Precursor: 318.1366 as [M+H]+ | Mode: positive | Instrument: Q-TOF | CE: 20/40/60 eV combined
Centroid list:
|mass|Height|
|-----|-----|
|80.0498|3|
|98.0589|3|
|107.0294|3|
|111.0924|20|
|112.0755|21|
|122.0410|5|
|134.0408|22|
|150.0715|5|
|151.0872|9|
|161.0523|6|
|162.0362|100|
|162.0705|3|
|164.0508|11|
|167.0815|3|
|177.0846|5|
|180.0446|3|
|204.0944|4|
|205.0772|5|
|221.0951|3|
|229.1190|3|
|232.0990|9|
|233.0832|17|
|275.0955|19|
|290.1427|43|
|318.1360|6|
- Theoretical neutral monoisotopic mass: 317.1288
- Precursor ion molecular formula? C15H17FN5O2+
- Give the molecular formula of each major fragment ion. 290.1427 C14H17FN5O+, 112.0755 C6H10NO+, 111.0924 C6H11N2+
- Assign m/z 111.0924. C6H11N2+
- Losses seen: CO (carbon monoxide) to 290.1427
- Determine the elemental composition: C15H16FN5O2
- Index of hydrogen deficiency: 10
- Functional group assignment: amide, lactam, benzene ring, piperazine, aryl fluoride
- Give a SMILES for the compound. CC1(C)C(=O)NCCN1C(=O)c1cn(-c2ccc(F)cc2)nn1
